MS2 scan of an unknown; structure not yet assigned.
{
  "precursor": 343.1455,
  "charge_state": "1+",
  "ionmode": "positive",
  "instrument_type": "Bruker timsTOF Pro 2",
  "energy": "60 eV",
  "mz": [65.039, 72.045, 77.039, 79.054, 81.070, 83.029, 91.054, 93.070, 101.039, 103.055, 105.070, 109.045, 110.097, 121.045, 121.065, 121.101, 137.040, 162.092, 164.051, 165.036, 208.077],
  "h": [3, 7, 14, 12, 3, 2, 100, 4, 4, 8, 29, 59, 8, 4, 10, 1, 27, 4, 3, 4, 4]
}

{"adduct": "[M+H]+", "fragments": "109.045 C7H6F+, 105.070 C8H9+, 91.054 C7H7+", "diagnostic_ions": "109.045 = fluorobenzyl; 91.054 = benzyl/tropylium; 77.039 = phenyl", "formula": "C19H19FN2O3", "rdbe": "11", "smiles": "O=C(Cc1ccccc1)NCCNC(=O)C1Cc2cc(F)ccc2O1"}
